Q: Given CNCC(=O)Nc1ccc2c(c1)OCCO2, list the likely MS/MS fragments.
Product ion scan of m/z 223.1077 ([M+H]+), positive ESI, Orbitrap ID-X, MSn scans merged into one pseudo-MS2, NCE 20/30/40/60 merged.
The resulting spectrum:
44.0495:100 "C2H6N+"
51.0229:2
55.0178:3 "C3H3O+"
68.0494:9
79.0178:3 "C5H3O+"
80.0494:8 "C5H6N+"
94.0651:5 "C6H8N+"
96.0443:15 "C5H6NO+"
107.0127:8 "C6H3O2+"
108.0443:4 "C6H6NO+"
124.0393:3 "C6H6NO2+"
152.0706:67 "C8H10NO2+"
223.1082:10 "C11H15N2O3+"
